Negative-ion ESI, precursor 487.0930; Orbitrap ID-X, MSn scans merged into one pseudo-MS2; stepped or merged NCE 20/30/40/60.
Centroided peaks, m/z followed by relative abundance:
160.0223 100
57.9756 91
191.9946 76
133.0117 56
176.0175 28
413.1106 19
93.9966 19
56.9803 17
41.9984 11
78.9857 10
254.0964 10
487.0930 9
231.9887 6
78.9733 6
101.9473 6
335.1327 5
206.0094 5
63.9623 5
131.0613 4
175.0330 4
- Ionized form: [M-H]-
- Suggest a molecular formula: C22H24N4O3S3
- Looking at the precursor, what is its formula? C22H23N4O3S3-
- Product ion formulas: 191.9946 C9H6NS2-, 176.0175 C9H6NOS-, 57.9756 CNS-
- Is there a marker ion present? 41.9984 = cyanate
- SMILES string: C1CN(S(C)(=O)=O)CCN1c1ccccc1NC(=O)CSc1nc(-c2ccccc2)cs1
- Assigned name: N-{2-[4-(methylsulfonyl)-1-piperazinyl]phenyl}-2-[(4-phenyl-1,3-thiazol-2-yl)sulfanyl]acetamide
